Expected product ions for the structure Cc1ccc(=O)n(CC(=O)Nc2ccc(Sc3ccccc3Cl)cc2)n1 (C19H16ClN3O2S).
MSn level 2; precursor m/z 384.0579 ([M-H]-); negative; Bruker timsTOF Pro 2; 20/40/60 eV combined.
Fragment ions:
{"x": [123.0565, 95.0382, 384.0581, 96.0455],
 "intensity": [100, 65, 47, 21],
 "ion": ["C6H7N2O-", "", "C19H15ClN3O2S-", ""]}
